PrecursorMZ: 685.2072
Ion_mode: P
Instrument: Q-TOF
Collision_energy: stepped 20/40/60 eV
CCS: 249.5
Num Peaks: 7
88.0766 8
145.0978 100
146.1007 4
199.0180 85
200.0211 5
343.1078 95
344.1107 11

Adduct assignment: [2M+H]+. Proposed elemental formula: C13H18N4O5S. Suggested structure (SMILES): CS(=O)(=O)c1ccc(NC(=O)NCC(=O)N2CCOCC2)cn1.
